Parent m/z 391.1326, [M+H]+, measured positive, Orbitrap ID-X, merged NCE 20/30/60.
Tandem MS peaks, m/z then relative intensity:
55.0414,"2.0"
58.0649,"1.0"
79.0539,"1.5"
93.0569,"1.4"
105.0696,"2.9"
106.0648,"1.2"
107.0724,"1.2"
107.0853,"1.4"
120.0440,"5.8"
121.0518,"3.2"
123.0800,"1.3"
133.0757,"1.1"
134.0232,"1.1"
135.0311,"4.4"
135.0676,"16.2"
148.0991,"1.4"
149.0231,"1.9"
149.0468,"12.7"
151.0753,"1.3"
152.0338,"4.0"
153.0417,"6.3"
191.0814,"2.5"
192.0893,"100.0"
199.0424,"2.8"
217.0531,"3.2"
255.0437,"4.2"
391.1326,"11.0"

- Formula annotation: C19H22N2O5S
- Which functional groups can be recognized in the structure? lactam; methoxy; aniline nitrogen; sulfonamide; benzene ring
- Structure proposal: COc1cc(C)c(C)cc1S(=O)(=O)Nc1ccc2c(c1)C(=O)N(C)CCO2
